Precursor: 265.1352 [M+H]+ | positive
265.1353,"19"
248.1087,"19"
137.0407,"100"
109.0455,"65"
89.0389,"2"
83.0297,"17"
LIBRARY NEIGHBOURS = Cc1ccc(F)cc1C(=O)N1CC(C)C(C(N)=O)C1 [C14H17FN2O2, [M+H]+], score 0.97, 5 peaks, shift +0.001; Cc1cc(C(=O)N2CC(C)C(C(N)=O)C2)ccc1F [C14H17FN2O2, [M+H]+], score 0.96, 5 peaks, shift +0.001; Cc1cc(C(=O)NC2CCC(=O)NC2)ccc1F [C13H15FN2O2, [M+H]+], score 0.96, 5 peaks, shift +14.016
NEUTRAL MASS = 264.1274
CANDIDATE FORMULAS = C7H17FN8S (-0.6 ppm), C14H17FN2O2 (+2.0 ppm), C13H22ClFO2 (-5.0 ppm), C9H17F5N2O (+6.9 ppm); 13 CHNOPSFCl formulas within 10 ppm
FORMULA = C14H17FN2O2
FRAGMENTS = 248.1087 C14H15FNO2+; 137.0407 C8H6FO+; 109.0455 C7H6F+
NEUTRAL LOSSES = H3N (ammonia) to 248.1087
SMILES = Cc1cc(F)cc(C(=O)N2CC(C)C(C(N)=O)C2)c1
NAME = (3S,4S)-1-(3-fluoro-5-methylbenzoyl)-4-methylpyrrolidine-3-carboxamide
INSTRUMENT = Bruker timsTOF Pro 2
COLLISION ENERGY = 20/40/60 eV combined
CCS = 160.0
